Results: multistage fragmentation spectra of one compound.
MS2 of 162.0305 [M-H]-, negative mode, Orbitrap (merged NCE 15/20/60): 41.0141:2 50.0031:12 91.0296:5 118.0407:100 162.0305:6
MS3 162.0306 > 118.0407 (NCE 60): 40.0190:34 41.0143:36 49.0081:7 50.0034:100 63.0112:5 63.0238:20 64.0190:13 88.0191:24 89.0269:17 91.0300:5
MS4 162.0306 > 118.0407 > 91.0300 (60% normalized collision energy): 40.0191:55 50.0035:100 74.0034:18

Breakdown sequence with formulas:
C7H4N3O2- -(CO2)-> C6H4N3- -(CHN)-> C5H3N2-
Formula: C7H5N3O2
Smiles: n1ncn2c(C(=O)O)cccc12
Name: [1,2,4]TRIAZOLO[4,3-A]PYRIDINE-5-CARBOXYLIC ACID
